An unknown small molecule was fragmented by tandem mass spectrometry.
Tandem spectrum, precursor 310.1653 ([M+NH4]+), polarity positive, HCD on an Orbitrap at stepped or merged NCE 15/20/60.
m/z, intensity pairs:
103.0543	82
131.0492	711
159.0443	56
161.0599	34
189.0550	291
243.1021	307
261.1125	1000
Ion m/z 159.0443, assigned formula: C10H7O2+. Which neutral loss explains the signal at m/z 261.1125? CH7NO. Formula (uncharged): C16H20O5. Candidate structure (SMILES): COc1ccc2ccc(=O)oc2c1CC(O)C(C)(C)OC. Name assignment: 8-(2-hydroxy-3-methoxy-3-methylbutyl)-7-methoxychromen-2-one. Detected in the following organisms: Murraya paniculata.
